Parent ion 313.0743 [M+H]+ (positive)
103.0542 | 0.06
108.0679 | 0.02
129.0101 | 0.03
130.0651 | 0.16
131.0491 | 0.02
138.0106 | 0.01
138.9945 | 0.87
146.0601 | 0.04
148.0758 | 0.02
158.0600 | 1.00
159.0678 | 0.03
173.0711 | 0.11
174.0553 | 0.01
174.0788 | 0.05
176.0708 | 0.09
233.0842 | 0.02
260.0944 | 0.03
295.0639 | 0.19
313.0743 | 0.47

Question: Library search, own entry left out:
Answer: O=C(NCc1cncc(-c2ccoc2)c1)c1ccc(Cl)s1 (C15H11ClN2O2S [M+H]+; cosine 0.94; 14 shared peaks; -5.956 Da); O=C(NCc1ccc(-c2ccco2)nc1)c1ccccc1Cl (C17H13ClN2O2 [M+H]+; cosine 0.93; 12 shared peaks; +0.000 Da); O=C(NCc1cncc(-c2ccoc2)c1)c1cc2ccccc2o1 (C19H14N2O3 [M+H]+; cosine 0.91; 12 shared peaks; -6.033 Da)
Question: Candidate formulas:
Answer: C8H15F3O9 (+0.7 ppm), C17H13ClN2O2 (+1.5 ppm), C7H11ClF2N8O2 (+2.8 ppm), C8H17N4O5PS (+4.2 ppm), C7H14ClFN8OS (-4.4 ppm); 35 CHNOPSFCl formulas within 5 ppm
Question: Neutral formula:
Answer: C17H13ClN2O2
Question: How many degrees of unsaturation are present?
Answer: 12
Question: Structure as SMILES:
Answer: O=C(NCc1cncc(-c2ccco2)c1)c1cccc(Cl)c1
Question: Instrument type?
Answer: Orbitrap ID-X
Question: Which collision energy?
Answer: NCE 45%
